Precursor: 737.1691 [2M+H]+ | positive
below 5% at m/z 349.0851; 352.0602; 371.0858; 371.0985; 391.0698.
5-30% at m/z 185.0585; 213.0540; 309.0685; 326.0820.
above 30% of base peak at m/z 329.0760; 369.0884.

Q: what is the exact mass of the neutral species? 368.0806
Top-ranked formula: C17H15F3N2O2S
What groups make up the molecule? amide; benzene ring; thiophene; trifluoromethyl
Identify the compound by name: 5-methyl-4-{1-[3-(trifluoromethyl)phenyl]cyclopropaneamido}thiophene-2-carboxamide
Suggested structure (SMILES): Cc1sc(C(N)=O)cc1NC(=O)C1(c2cccc(C(F)(F)F)c2)CC1
MS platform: Bruker timsTOF Pro 2
CE: 40 eV
Collision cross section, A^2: 266.8
